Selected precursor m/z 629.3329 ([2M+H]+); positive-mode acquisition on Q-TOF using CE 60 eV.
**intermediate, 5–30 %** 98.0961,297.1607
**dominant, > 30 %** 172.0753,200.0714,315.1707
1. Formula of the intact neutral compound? C18H22N2O3
2. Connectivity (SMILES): c12ccccc1c(C(=O)N1CCCC(C)(O)C1)c(C)c(=O)n2C
